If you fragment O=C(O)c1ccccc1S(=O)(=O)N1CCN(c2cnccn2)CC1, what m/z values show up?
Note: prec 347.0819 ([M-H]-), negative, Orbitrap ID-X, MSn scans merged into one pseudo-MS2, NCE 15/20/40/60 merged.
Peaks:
[[120.0567,100] C6H6N3-, [303.0920,53] C14H15N4O2S-, [93.0457,46] C5H5N2-, [182.0279,17] C8H8NO2S-, [94.0411,14] C4H4N3-, [63.9622,10] O2S-, [141.0015,5] C6H5O2S-, [118.0411,5] C6H4N3-]
